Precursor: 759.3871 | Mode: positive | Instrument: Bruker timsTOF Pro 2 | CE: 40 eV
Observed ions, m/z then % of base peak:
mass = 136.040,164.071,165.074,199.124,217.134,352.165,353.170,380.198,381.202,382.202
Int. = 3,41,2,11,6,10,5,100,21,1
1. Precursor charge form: [2M+H]+
2. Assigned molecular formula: C22H25N3O3
3. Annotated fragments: 380.198 C22H26N3O3+; 199.124 C13H15N2+; 164.071 C9H10NO2+
4. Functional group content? amide, lactam, benzene ring, pyridine, piperidine
5. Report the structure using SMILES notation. CCOc1nc(C)ccc1C(=O)N1CCC(C2C(=O)Nc3ccccc32)CC1
